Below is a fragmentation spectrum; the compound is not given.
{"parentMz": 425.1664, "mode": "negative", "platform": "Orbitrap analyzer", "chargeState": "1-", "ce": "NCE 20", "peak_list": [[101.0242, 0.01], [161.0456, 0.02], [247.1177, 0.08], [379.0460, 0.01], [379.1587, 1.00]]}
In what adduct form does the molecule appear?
[M+HCOO]-
What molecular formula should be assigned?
C16H28O10
Can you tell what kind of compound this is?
Organooxygen compounds / Carbohydrates and carbohydrate conjugates
NP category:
Terpenoids; Monoterpenoids
Does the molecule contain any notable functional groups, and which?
alcohol; glycoside
Q: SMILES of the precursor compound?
C=CC(C)(C)OC1OC(COC2OCC(O)(CO)C2O)C(O)C(O)C1O
Which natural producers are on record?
Glehnia littoralis
